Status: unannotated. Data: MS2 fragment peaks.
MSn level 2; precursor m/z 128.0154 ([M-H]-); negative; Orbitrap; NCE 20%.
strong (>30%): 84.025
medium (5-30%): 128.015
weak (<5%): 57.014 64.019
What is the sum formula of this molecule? C5H4FNO2. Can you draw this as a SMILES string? O=C(O)c1cc(F)c[nH]1.
